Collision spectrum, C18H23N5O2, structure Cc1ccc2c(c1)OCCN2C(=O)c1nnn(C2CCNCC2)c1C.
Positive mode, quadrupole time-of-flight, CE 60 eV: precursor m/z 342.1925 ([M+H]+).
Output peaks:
strong (>30%): 82.066 134.061 146.061 147.069 160.077 162.092 171.069 175.064 186.092 188.097 190.087
CCS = 190.3
